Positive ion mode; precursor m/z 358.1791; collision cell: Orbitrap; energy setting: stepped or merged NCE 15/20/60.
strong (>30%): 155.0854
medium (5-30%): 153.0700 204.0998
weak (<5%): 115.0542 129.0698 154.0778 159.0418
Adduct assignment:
[M+H]+
Give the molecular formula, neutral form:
C22H22F3N
Which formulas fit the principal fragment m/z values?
204.0998 C10H13F3N+; 155.0854 C12H11+; 154.0778 C12H10+; 153.0700 C12H9+
Ring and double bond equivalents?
11
Enter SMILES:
CC(NCCCc1cccc(C(F)(F)F)c1)c1cccc2ccccc12
Identify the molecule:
Cinacalcet
